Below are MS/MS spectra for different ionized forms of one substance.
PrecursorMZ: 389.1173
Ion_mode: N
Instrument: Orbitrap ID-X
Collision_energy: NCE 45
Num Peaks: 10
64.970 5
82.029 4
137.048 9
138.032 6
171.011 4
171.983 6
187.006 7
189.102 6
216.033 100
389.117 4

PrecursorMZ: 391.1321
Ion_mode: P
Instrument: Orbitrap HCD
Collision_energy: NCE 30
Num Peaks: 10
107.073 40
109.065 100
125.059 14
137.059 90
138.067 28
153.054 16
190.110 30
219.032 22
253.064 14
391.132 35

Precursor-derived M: 390.1246 from 389.1173 as [M-H]-, 390.1248 from 391.1321 as [M+H]+.
Assigned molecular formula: C19H22N2O5S. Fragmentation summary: from the [M-H]- precursor, 216.033 C8H10NO4S-; 189.102 C11H13N2O-; 187.006 C7H7O4S-; 82.029 C4H4NO-; 64.970 HO2S-. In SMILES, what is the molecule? c1cccc(N2CC(CNS(=O)(=O)c3cc(OC)ccc3OC)CC2=O)c1.
